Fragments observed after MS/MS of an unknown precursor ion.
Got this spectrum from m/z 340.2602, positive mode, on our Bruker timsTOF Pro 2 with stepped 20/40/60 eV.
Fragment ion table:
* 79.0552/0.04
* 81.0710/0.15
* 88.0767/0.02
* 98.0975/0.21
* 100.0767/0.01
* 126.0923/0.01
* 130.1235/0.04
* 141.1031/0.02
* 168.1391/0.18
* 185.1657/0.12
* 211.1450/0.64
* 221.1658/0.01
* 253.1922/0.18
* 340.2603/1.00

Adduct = [M+H]+
Precursor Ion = C18H34N3O3+
Formula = C18H33N3O3
Rdbe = 4
Smiles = COC1CCC(NC(=O)NC2CCCCC2N2CCOCC2)CC1
Name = 3-(4-methoxycyclohexyl)-1-[2-(morpholin-4-yl)cyclohexyl]urea
